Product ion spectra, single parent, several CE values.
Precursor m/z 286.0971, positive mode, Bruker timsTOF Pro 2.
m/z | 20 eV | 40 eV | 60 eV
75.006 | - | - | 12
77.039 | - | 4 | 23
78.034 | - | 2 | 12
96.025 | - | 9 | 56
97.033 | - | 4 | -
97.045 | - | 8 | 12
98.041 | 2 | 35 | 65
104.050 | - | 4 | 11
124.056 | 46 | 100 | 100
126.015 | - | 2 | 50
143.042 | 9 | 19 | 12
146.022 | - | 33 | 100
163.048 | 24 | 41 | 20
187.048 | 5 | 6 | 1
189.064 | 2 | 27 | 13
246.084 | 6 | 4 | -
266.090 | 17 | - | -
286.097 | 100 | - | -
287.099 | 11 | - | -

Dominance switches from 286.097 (C13H12F4N3+) to 146.022 (C6H3F3N+) across the collision energy range.
{"adduct": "[M+H]+", "fragments": "266.090 C13H11F3N3+, 189.064 C8H8F3N2+, 163.048 C6H6F3N2+, 146.022 C6H3F3N+, 143.042 C6H5F2N2+, 126.015 C6H2F2N+, 124.056 C7H7FN+, 104.050 C7H6N+", "formula": "C13H11F4N3", "smiles": "C(C)(Nc1ccc(C(F)(F)F)cn1)c1cncc(F)c1"}
